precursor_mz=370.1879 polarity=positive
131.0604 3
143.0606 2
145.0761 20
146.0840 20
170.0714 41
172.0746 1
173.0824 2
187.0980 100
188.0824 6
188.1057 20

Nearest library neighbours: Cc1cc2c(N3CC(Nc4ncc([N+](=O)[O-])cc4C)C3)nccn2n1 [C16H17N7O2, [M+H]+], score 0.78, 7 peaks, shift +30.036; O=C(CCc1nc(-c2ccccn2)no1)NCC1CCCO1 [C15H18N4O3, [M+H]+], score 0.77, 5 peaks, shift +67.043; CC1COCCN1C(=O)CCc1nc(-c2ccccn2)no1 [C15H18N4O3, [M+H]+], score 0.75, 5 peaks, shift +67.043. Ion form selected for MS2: [M+H]+. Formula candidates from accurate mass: C13H29Cl2N7O (-1.2 ppm), C18H31Cl2F2N (+1.3 ppm), C19H23N5O3 (+1.4 ppm), C14H23F4N5O2 (+5.0 ppm); 26 CHNOPSFCl formulas within 5 ppm. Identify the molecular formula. C19H23N5O3. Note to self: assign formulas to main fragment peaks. 188.1057 C10H12N4+; 187.0980 C10H11N4+; 170.0714 C10H8N3+. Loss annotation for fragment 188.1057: C9H12NO3. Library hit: trimetrexate. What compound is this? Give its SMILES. c1(C)c(CNc2cc(OC)c(OC)c(OC)c2)ccc2nc(N)nc(N)c12. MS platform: Orbitrap ID-X. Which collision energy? NCE 60.
